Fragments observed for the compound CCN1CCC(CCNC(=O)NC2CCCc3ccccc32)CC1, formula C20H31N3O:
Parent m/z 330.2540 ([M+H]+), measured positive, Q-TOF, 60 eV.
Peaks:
131.0861 -- 100.0 | 91.0553 -- 77.1 | 140.1441 -- 37.8 | 183.1499 -- 20.3 | 116.0629 -- 20.1 | 129.0706 -- 16.5 | 112.1127 -- 9.1 | 115.0548 -- 8.0 | 84.0819 -- 6.4 | 128.0618 -- 2.5 | 103.0561 -- 2.1
Ion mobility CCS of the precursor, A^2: 178.6
